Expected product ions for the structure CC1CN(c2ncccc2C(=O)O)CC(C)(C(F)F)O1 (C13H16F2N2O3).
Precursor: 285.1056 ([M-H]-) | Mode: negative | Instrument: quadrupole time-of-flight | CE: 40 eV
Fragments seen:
#m/z (Th)	rel. int. (%)	annotation
87.025	19	C4H4FO-
93.016	6	C3H3F2O-
93.046	12	C5H5N2-
94.030	97
117.045	5	C7H5N2-
133.077	100	C8H9N2-
143.060	2	C9H7N2-
157.077	4	C10H9N2-
201.104	3
